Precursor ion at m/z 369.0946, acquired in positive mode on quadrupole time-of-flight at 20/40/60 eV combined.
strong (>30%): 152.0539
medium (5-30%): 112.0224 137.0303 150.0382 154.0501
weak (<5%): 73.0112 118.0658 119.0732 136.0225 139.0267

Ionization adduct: [M+H]+
Write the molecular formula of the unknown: C16H20N2O4S2
Top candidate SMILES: COc1cc(OC)cc(S(=O)(=O)NC(c2ncc(C)s2)C2CC2)c1
